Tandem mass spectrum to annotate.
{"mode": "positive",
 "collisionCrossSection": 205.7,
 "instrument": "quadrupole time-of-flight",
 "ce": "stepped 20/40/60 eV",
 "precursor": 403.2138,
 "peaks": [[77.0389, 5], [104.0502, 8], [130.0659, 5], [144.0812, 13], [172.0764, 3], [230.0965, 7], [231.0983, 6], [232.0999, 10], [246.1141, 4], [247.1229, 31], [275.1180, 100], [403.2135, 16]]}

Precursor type [M+H]+; M(neutral) = 403.2138 - 1.0073 = 402.2065 Da.
Searched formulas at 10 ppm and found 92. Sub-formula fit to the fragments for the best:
C24H26N4O2 +2.4 ppm, 100%
C16H27F5N4O2 +2.8 ppm, 79%
C14H24F2N10O2 +3.3 ppm, 90%
C16H30N6O4S +4.0 ppm, 93%
Chosen: C24H26N4O2. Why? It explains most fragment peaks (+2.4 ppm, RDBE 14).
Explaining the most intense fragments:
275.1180 C18H15N2O+, loss of C6H12N2O
247.1229 C17H15N2+, loss of C7H12N2O2
232.0999 C16H12N2+, loss of C8H15N2O2
230.0965 C17H12N+, loss of C7H15N3O2
104.0502 C7H6N+, loss of C17H21N3O2
Fragment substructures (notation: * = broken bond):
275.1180 *C(=O)c1cn(-c2ccccc2)nc1-c1ccc(C)cc1C
247.1229 *c1cn(-c2ccccc2)nc1-c1ccc(C)cc1C
Best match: 1-[3-(2,4-dimethylphenyl)-1-phenyl-1H-pyrazole-4-carbonyl]piperidine-4-carboxamide (C24H26N4O2), SMILES Cc1ccc(-c2nn(-c3ccccc3)cc2C(=O)N2CCC(C(N)=O)CC2)c(C)c1
